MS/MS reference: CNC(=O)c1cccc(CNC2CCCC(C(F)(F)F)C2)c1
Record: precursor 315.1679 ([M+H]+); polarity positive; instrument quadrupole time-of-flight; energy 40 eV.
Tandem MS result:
strong (>30%): 119.0501 148.0765
medium (5-30%): 91.0553 120.0822
Collision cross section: 177.1
